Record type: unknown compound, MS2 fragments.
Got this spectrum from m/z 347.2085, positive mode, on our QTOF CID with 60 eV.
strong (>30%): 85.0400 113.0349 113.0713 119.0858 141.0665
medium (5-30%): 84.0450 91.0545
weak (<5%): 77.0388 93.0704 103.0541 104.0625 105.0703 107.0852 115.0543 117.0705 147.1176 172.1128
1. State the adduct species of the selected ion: [M+H]+
2. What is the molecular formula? C18H26N4O3
3. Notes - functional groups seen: imide; urea; benzene ring
4. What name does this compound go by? 1-[1-(2,4-dimethylphenyl)propan-2-yl]-3-[3-(2,5-dioxoimidazolidin-1-yl)propyl]urea
5. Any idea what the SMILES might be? N(CCCN1C(=O)CNC1=O)C(=O)NC(C)Cc1ccc(C)cc1C
